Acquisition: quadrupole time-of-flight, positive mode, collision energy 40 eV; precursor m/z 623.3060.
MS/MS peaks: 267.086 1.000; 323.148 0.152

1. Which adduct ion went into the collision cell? [2M+Na]+
2. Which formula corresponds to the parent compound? C16H20N4O2
3. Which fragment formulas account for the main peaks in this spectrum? 323.148 C16H20N4NaO2+; 267.086 C12H12N4NaO2+
4. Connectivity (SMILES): N1(c2ccc3nccnc3n2)CCCC1C(=O)OC(C)(C)C
